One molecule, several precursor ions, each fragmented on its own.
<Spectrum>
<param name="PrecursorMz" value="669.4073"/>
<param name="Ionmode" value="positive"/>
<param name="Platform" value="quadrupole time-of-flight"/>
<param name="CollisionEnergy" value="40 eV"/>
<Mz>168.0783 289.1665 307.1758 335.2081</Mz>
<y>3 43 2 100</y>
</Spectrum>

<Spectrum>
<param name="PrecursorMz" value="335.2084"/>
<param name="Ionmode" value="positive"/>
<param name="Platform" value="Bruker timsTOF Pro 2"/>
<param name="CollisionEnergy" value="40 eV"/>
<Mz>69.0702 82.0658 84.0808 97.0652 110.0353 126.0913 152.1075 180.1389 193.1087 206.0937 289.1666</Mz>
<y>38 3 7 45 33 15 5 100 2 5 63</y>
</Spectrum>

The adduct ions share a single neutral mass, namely 334.2000 from 669.4073 as [2M+H]+; 334.2011 from 335.2084 as [M+H]+.
formula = C17H26N4O3
fragments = from the [M+H]+ precursor, 289.1666 C15H21N4O2+; 180.1389 C11H18NO+; 110.0353 C4H4N3O+; 97.0652 C6H9O+; 69.0702 C5H9+
smiles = CCOC(=O)c1ncn(C2CCN(C(=O)C3(C)CCC3)CC2)c1N
